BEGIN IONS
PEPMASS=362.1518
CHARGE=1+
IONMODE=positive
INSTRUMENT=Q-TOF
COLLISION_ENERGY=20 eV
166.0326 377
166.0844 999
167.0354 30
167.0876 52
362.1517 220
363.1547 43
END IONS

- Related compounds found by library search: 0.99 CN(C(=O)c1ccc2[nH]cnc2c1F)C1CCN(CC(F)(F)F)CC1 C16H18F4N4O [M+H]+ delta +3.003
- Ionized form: [M+H]+
- Which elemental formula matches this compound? C16H22F3N3OS
- In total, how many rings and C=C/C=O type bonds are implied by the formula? 6
- Predicted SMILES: FC(F)(F)CN1CCC(N(C)C(=O)c2ncccc2CSC)CC1
